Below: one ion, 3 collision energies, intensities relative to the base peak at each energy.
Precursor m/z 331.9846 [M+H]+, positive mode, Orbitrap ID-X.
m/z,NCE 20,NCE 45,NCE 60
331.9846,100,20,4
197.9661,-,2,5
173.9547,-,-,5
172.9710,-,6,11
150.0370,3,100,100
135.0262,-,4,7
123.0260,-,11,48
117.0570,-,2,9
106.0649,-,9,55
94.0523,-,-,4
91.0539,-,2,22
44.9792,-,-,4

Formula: C14H10BrN3S
Name: 5-BROMO-N-(4-PHENYL-1,3-THIAZOL-2-YL)PYRIDIN-2-AMINE
Smiles: c1cc(Br)cnc1Nc1nc(-c2ccccc2)cs1
